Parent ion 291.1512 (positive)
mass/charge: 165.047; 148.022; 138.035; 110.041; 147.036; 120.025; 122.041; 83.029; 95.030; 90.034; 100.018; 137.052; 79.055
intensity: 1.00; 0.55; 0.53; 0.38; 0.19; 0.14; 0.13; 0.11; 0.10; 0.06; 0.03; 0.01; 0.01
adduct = [M+H]+
candidate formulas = C18H23ClO (+0.6 ppm), C16H19FN2O2 (+3.0 ppm), C13H23ClF4 (+5.1 ppm), C19H18N2O (+6.9 ppm), C11H19F5N2O (+7.5 ppm); 20 CHNOPSFCl formulas within 10 ppm
formula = C16H19FN2O2
fragments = 165.047 C8H6FN2O+; 148.022 C8H3FNO+; 147.036 C8H4FN2+
smiles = O=c1c2ccc(F)cc2ncn1CC(O)CC1CCCC1
instrument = Bruker timsTOF Pro 2
collision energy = 60 eV
ccs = 170.3
